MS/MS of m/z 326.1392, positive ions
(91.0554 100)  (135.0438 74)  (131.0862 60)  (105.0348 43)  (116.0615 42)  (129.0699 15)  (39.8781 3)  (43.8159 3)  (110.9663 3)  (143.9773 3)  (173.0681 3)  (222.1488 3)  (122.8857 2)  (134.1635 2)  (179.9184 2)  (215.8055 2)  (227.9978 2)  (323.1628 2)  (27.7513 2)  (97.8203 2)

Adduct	[M+H]+
Neutral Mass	325.1314
Candidate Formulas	C19H19NO4 (+1.6 ppm), C10H18F3N7S (+7.0 ppm), C13H24ClNO6 (+8.3 ppm); 45 CHNOPSFCl formulas within 10 ppm
Formula	C19H19NO4
Precursor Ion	C19H20NO4+
Fragments	135.0438 C8H7O2+, 131.0862 C10H11+, 116.0615 C9H8+, 105.0348 C7H5O+, 91.0554 C7H7+
Smiles	O=C(O)c1ccc(CNC(=O)C2CCOC2c2ccccc2)cc1
Instrument	Bruker timsTOF Pro 2
Collision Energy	40 eV
Ccs	256.9
